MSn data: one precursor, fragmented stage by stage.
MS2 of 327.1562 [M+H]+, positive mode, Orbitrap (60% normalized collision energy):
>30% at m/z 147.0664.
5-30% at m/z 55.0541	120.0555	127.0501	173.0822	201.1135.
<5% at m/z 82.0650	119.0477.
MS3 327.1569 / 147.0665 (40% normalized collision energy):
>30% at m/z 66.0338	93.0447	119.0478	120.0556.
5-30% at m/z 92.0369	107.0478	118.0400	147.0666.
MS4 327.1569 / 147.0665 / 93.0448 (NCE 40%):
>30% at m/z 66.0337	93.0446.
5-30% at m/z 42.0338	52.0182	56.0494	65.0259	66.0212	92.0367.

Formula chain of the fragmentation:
C16H19N6O2+, minus C9H12N2O2 gives C7H7N4+, minus C2H2N2 gives C5H5N2+
Formula: C16H18N6O2
Smiles: COc1cnc(OC2CCN(c3ccc4nccn4n3)CC2)nc1
